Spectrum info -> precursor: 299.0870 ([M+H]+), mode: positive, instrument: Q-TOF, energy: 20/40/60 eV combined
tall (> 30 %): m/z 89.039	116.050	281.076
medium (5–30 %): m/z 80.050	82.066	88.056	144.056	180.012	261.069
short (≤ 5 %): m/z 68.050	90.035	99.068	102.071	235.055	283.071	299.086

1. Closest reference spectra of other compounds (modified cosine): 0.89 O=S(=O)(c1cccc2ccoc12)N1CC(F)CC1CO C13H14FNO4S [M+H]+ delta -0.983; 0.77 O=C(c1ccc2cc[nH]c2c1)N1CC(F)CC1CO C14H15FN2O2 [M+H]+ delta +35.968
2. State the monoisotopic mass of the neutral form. 298.0787
3. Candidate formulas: C14H19O3PS (+1.6 ppm), C13H15FN2O3S (+3.3 ppm), C7H15ClF4N4O2 (-7.5 ppm), C10H16F6OS (-9.7 ppm); 54 CHNOPSFCl formulas within 10 ppm
4. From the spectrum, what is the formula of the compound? C13H15FN2O3S
5. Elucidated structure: C(O)C1CC(F)CN1S(=O)(=O)c1cc(C#N)ccc1C
